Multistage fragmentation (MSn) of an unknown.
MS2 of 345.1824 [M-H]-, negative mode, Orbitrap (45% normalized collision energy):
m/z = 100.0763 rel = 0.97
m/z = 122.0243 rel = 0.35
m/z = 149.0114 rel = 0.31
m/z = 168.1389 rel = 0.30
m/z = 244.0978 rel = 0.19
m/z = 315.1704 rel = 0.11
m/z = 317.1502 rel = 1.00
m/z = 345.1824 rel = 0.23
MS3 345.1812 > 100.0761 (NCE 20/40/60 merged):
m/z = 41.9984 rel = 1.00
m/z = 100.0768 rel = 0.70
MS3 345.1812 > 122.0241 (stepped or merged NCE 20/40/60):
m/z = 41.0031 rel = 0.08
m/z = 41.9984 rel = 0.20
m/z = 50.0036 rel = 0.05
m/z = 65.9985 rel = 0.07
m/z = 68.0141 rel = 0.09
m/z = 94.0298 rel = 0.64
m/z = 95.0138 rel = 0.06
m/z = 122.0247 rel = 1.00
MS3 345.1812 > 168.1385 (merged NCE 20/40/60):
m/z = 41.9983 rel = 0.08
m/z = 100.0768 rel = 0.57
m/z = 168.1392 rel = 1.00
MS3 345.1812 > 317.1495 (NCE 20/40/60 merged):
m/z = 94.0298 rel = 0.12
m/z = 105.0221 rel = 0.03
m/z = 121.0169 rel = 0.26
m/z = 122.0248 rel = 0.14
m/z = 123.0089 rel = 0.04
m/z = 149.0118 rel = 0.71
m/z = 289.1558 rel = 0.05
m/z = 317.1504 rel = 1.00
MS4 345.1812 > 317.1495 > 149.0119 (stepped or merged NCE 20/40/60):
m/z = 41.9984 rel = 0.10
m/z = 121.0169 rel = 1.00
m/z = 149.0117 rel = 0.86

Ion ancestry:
C19H25N2O4- -(C14H15NO3)-> C5H10NO-
C19H25N2O4- -(C13H21NO2)-> C6H4NO2-
C19H25N2O4- -(C9H7NO3)-> C10H18NO-
C19H25N2O4- -(C2H4)-> C17H21N2O4- -(C10H18NO)-> C7H3NO3-
{"formula": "C19H26N2O4", "smiles": "CC(C)(C)C(=O)N1CCC(C(=O)Nc2ccc3c(c2)OCCO3)CC1"}
